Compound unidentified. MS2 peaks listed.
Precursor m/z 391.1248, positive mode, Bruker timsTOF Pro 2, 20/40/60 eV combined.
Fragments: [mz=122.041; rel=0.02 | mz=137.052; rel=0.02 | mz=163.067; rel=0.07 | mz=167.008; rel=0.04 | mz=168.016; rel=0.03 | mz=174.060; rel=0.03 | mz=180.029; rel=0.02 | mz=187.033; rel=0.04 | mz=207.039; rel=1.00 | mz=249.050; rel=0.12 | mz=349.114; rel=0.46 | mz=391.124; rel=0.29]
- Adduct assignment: [M+H]+
- Best-fit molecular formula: C18H19FN4O3S
- Write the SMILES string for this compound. n1c(Cn2c(C(C)(C)C)noc2=O)csc1N(C(C)=O)c1ccccc1F
